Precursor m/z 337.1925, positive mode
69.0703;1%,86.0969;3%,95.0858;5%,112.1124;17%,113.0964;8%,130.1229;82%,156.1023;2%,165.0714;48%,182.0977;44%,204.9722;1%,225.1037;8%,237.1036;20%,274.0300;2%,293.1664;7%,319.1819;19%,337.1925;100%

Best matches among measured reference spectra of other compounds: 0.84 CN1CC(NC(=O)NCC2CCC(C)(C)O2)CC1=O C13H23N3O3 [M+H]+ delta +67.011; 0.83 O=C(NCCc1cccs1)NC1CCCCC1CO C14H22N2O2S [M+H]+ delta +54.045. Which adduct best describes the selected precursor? [M+H]+. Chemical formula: C18H25FN2O3. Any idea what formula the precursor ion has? C18H26FN2O3+. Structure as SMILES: C(NC(=O)NCC1CC(C)OC1C)c1cccc(OC2CC2)c1F. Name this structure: 1-[(3-cyclopropoxy-2-fluorophenyl)methyl]-3-[(2,5-dimethyloxolan-3-yl)methyl]urea. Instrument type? Bruker timsTOF Pro 2. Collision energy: 20 eV. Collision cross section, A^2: 179.6.
